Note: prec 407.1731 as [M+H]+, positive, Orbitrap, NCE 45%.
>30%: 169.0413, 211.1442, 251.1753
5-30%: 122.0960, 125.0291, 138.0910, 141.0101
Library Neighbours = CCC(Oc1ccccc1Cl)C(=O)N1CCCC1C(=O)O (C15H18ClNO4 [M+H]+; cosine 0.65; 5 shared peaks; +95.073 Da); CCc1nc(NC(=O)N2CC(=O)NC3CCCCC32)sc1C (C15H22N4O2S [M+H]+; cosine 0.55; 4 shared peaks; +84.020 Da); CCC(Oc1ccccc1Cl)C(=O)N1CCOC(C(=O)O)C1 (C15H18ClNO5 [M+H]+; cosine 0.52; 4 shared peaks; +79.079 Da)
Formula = C21H27ClN2O4
Precursor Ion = C21H28ClN2O4+
Fragments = 251.1753 C14H23N2O2+, 211.1442 C11H19N2O2+, 169.0413 C9H10ClO+, 138.0910 C8H12NO+, 122.0960 C8H12N+
Smiles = c1(OC(C)(C)C(=O)N2C3CCC2CC2(C3)CN(C)C(=O)CO2)ccc(Cl)cc1
